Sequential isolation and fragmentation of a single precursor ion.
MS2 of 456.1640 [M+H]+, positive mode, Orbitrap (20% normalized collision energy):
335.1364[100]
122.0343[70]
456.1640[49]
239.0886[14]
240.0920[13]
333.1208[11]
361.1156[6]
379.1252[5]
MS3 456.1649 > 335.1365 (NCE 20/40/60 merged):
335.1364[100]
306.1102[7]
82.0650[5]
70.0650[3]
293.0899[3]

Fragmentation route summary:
C23H21F3N5O2+ -(C5H3N3O)-> C18H18F3N2O+
Formula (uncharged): C23H20F3N5O2. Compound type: Organic oxygen compounds > Organooxygen compounds > Ethers. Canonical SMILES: c1cnnc(NC(=O)N2CCC(=Cc3cccc(Oc4ccc(C(F)(F)F)cn4)c3)CC2)c1.
